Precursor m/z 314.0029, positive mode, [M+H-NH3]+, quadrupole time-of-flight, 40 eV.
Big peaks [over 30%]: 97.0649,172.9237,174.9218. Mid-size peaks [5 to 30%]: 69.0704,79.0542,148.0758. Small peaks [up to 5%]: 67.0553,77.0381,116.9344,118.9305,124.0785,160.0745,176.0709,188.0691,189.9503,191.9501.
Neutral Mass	330.0215
Formula	C12H15BrN2O4
Rdbe	6
Groups	amide; furan; aryl bromide
Smiles	NC(=O)C1(CNC(=O)c2ccc(Br)o2)CCOCC1
